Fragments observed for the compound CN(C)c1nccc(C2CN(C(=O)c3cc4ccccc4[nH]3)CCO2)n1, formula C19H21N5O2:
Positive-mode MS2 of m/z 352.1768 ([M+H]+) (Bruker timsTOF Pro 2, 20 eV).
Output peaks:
strong (>30%): 187.0871 209.1401 352.1773
medium (5-30%): 144.0448 166.0978 235.1190
CCS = 184.0
